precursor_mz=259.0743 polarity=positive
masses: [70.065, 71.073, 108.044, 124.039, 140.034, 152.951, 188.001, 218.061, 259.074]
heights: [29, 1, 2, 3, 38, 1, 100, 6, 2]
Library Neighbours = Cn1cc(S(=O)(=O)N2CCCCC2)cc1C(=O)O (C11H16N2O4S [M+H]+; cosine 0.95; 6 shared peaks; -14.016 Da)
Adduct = [M+H]+
Candidate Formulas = C10H14N2O4S (-1.6 ppm), C11H15FN2S2 (+3.7 ppm), C12H15ClO4 (+4.4 ppm), C9H12FN4O2P (-4.5 ppm); 15 CHNOPSFCl formulas within 5 ppm
Formula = C10H14N2O4S
Fragments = 188.001 C6H6NO4S+; 70.065 C4H8N+
Neutral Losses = C4H9N (pyrrolidine) to 188.001
Smiles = Cn1cc(S(=O)(=O)N2CCCC2)cc1C(=O)O
Instrument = Orbitrap ID-X
Collision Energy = 30% (normalized)
